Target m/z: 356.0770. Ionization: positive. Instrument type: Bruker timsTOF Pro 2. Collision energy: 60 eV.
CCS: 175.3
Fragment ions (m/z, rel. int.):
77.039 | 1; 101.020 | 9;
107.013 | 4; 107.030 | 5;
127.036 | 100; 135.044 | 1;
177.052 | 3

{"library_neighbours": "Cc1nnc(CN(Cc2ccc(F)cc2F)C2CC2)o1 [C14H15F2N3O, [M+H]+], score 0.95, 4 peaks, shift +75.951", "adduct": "[M+H]+", "formula": "C16H15F2NO4S", "groups": "sulfonamide; benzene ring; aryl fluoride", "smiles": "CN(Cc1ccc(F)c(F)c1)S(=O)(=O)c1ccc2c(c1)OCCO2"}
